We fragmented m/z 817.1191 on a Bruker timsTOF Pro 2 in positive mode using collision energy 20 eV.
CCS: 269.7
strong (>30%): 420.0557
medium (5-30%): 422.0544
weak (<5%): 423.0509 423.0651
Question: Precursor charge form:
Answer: [2M+Na]+
Question: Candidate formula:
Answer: C17H19NO6S2
